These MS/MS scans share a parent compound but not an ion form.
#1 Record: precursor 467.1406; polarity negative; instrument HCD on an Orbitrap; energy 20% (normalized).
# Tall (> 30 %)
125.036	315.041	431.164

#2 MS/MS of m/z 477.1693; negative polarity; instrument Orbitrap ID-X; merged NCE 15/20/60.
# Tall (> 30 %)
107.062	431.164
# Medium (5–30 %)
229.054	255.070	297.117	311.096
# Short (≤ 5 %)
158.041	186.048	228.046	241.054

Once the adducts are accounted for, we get 432.1712 from 467.1406 as [M+Cl]-; 432.1711 from 477.1693 as [M+HCOO]-.
FORMULA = C23H21FN6O2
FRAGMENTS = from the [M+Cl]- precursor, 431.164 C23H20FN6O2-
SMILES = Cc1cccc(NC(=O)C2CCCN(c3ncnc4onc(-c5ccc(F)cc5)c34)C2)n1
